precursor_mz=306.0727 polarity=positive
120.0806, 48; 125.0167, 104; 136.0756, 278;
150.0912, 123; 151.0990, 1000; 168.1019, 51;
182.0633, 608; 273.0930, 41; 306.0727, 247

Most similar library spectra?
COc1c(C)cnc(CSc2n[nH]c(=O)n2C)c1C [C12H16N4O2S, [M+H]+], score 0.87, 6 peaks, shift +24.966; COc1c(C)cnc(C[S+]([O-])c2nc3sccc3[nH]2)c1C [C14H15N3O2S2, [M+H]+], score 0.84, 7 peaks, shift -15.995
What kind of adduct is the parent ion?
[M+H]+
Formula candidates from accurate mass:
C14H15N3OS2 (-0.8 ppm), C9H18F2NO4PS (-2.6 ppm), C8H18Cl2FN5S (+3.4 ppm), C15H16NO2PS (+4.9 ppm); 30 CHNOPSFCl formulas within 5 ppm
State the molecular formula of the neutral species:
C14H15N3OS2
Exercise: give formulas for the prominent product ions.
182.0633 C9H12NOS+; 151.0990 C9H13NO+; 150.0912 C9H12NO+; 136.0756 C8H10NO+; 125.0167 C5H5N2S+; 120.0806 C8H10N+
Interpret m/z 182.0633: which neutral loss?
C5H4N2S
double_bond_equivalents:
9
Which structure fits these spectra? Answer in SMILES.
COc1c(C)cnc(CSc2nc3sccc3[nH]2)c1C
Which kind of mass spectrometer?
Orbitrap ID-X
Which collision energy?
NCE 30%
